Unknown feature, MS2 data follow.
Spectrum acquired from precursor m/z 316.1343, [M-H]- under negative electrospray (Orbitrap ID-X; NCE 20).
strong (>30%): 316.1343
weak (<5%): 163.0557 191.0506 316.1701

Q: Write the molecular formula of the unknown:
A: C18H20FNO3
Q: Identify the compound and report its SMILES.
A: CC(=O)C1=C(O)C(=O)N(C2CCCCC2)C1c1ccc(F)cc1
